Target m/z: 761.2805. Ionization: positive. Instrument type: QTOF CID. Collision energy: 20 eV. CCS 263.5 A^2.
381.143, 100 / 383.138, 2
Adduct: [2M+H]+
Formula: C19H19F3N2O3
Precursor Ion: C38H39F6N4O6+
